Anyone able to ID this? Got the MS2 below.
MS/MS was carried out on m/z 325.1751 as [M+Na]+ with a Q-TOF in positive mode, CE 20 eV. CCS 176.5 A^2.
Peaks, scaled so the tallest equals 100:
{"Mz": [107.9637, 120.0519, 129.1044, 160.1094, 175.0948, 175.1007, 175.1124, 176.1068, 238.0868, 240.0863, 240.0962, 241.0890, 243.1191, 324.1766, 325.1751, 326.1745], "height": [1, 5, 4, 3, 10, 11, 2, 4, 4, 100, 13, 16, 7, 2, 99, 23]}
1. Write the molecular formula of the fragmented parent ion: C15H22N6NaO+
2. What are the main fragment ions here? 240.0863 C10H11N5NaO+; 175.0948 C7H12N4Na+
3. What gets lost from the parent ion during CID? C5H11N (piperidine) to 240.0863
4. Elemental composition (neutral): C15H22N6O
5. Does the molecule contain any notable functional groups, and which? urea, piperidine, imidazole
6. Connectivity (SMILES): n1(C)ccnc1C(NC(=O)N1CCCCC1)c1nccn1C
